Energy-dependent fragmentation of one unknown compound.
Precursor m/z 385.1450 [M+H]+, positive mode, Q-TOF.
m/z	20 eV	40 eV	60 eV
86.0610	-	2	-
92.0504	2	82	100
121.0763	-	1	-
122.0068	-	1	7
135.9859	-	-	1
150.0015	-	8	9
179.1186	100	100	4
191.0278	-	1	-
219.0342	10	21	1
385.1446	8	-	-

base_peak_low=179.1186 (C10H15N2O+); base_peak_high=92.0504 (C6H6N+)
From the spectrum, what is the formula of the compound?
C18H20N6O2S
What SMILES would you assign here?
c1ncccc1CN(CCOC)Cc1nnc2n(C)c(=O)c3sccc3n12
